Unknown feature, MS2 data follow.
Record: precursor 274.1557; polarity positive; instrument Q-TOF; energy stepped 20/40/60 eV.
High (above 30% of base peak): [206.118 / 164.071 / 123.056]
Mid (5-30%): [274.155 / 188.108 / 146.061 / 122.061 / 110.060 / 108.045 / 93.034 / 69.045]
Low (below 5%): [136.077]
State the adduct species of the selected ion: [M+H]+
What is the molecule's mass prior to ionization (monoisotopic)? 273.1477
What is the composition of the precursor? C15H20N3O2+
Interpreted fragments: 206.118 C12H16NO2+, 164.071 C9H10NO2+, 123.056 C6H7N2O+
What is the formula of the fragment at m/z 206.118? C12H16NO2+
Which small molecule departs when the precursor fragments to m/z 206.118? C3H4N2
Chemical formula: C15H19N3O2
Sum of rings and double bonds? 8
Q: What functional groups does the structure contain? amide; benzene ring; pyrazole
What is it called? N-[4-(propan-2-yloxy)phenyl]-3-(1H-pyrazol-1-yl)propanamide
Molecular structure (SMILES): CC(C)Oc1ccc(NC(=O)CCn2cccn2)cc1
